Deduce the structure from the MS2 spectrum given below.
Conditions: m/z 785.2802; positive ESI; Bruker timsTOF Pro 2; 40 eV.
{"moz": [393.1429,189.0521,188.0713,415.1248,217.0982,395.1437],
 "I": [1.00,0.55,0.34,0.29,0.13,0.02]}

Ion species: [2M+H]+
Fragment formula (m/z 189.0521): C9H8F3O+
Molecular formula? C20H19F3N2O3
What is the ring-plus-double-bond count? 11
Identify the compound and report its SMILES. O=C(NCc1ccc(OCC(F)(F)F)cc1)c1cccc(N2CCCC2=O)c1
